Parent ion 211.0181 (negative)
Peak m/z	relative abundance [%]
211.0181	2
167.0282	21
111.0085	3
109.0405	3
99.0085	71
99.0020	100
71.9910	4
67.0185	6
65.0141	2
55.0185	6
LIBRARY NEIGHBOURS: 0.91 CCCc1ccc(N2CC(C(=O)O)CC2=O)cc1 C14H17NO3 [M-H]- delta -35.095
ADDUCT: [M-H]-
CANDIDATE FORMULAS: C8H8N2O3S (-0.9 ppm), C7H10ClFO4 (+1.0 ppm), C6H2F2N6O (-2.1 ppm), C5H6F2N2O5 (+4.2 ppm); 8 CHNOPSFCl formulas within 5 ppm
FORMULA: C8H8N2O3S
PRECURSOR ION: C8H7N2O3S-
SMILES: O=C(O)C1CC(=O)N(c2nccs2)C1
INSTRUMENT: Orbitrap ID-X
COLLISION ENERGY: NCE 30%
